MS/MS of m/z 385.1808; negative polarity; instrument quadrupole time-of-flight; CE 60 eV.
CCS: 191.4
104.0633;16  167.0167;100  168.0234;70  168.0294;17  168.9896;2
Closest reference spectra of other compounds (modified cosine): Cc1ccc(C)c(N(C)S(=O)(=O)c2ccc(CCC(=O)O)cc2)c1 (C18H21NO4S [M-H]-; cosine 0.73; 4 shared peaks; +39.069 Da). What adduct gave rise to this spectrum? [M+HCOO]-. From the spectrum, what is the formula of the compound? C17H28N2O3S. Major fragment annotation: 168.0234 C8H8O2S-; 167.0167 C8H7O2S-; 104.0633 C8H8-. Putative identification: N-(3,3-dimethylbutan-2-yl)-2-[4-(dimethylsulfamoyl)phenyl]propanamide. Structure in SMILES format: CC(C(=O)NC(C)C(C)(C)C)c1ccc(S(=O)(=O)N(C)C)cc1.
